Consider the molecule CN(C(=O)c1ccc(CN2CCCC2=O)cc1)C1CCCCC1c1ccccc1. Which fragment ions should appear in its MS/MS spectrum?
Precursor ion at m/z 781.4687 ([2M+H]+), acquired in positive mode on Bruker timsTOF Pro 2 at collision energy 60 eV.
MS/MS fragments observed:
233.1295:100 <C13H17N2O2+>, 391.2371:81 <C25H31N2O2+>, 202.0864:26 <C12H12NO2+>, 91.0546:17 <C7H7+>, 159.1177:12 <C12H15+>, 148.0764:8 <C9H10NO+>, 98.0600:5 <C5H8NO+>, 81.0701:4 <C6H9+>
CCS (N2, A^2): 282.7
